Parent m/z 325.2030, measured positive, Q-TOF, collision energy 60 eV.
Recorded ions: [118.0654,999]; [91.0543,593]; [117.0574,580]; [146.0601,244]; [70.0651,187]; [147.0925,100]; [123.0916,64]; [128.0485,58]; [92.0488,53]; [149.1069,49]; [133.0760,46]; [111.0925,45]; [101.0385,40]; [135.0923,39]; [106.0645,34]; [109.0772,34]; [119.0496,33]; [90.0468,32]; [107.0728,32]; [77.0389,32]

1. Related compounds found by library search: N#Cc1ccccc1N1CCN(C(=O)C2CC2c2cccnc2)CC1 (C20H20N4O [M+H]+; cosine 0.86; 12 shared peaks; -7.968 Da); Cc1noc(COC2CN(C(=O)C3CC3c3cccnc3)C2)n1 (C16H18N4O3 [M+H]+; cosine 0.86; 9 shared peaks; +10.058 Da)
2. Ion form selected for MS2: [M+H]+
3. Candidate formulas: C19H24N4O (+2.2 ppm), C14H30FN2O3P (-6.4 ppm), C15H30ClFN2O2 (-7.0 ppm); 24 CHNOPSFCl formulas within 10 ppm
4. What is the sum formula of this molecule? C19H24N4O
5. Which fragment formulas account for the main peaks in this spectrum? 147.0925 C9H11N2+, 146.0601 C9H8NO+, 128.0485 C9H6N+, 123.0916 C7H11N2+, 118.0654 C8H8N+, 117.0574 C8H7N+, 91.0543 C7H7+, 70.0651 C4H8N+
6. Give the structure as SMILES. N1(C(=O)C2CC2c2cccnc2)CCCC1c1c(C)nn(C)c1C
